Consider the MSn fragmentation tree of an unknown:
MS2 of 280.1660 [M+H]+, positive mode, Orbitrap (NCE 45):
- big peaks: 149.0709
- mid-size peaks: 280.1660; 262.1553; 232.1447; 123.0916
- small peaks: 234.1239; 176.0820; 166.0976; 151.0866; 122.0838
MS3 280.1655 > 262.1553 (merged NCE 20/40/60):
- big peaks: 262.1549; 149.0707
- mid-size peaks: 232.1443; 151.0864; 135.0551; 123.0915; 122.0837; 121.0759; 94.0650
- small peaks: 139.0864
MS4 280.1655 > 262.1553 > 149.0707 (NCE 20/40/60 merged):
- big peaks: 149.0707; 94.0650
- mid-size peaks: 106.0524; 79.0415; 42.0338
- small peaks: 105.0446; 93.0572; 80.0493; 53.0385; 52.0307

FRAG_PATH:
C14H22N3O3+ -(H2O)-> C14H20N3O2+ -(C6H11NO)-> C8H9N2O+
FORMULA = C14H21N3O3
SMILES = CN(C)c1ccc(C(=O)NCC2(O)CCOCC2)cn1
